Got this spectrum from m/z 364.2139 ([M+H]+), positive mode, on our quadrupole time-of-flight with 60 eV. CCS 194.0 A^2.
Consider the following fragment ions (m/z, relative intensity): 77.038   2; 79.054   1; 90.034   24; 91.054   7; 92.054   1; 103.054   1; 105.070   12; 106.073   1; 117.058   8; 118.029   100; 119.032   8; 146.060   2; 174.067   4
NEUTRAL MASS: 363.2059
FORMULA: C21H25N5O
GROUPS: amide, tertiary amine, benzene ring, pyrrolidine
SMILES: n1(CC)nnc2cc(C(=O)NCc3ccccc3CN3CCCC3)ccc21
NAME: 1-ethyl-N-({2-[(pyrrolidin-1-yl)methyl]phenyl}methyl)-1H-1,2,3-benzotriazole-5-carboxamide
